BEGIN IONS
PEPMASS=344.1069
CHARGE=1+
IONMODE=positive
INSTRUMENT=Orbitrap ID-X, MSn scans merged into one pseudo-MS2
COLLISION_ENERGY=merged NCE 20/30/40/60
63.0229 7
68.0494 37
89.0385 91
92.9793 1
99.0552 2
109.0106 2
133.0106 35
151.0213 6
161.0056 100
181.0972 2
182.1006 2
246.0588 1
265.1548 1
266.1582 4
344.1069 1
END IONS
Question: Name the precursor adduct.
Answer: [M+H]+
Question: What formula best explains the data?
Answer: C17H17N3O3S
Question: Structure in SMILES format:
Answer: CCc1nnc(C2CC(O)CN2C(=O)c2csc3ccccc23)o1
